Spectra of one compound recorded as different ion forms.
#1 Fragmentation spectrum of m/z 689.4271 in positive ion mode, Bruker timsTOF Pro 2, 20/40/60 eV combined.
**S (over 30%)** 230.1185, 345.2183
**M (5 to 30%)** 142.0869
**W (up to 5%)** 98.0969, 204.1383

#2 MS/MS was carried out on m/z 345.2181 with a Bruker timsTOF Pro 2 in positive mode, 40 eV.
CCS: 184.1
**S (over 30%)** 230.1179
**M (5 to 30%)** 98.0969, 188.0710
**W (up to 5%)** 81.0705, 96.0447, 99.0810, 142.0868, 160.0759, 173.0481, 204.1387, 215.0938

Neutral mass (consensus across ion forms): 344.2099 from 689.4271 as [2M+H]+; 344.2108 from 345.2181 as [M+H]+
- What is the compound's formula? C20H28N2O3
- Assigned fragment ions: from the [M+H]+ precursor, 230.1179 C14H16NO2+, 188.0710 C11H10NO2+, 142.0868 C7H12NO2+, 98.0969 C6H12N+
- Inferred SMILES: CCCn1c(C)c(C(=O)N2CCC(C)C(O)C2)c2cc(OC)ccc21
- What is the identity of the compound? 1-(5-methoxy-2-methyl-1-propyl-1H-indole-3-carbonyl)-4-methylpiperidin-3-ol
